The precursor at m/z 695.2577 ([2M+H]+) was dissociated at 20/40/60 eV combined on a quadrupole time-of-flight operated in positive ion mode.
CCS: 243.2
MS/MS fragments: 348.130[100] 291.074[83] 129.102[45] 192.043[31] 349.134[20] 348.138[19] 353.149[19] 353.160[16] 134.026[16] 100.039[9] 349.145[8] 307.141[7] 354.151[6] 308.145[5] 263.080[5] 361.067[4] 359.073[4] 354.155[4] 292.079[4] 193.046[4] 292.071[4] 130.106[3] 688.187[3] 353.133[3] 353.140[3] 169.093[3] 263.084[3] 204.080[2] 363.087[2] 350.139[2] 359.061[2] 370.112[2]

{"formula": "C15H17F4N3O2", "fragments": "263.080 C11H11F4N2O+, 192.043 C8H6F4N+, 129.102 C6H13N2O+, 100.039 C4H6NO2+", "groups": "amide; aniline nitrogen; benzene ring; trifluoromethyl; aryl fluoride", "smiles": "CN(CC(=O)NC1CC1)C(=O)CNc1ccc(F)c(C(F)(F)F)c1"}
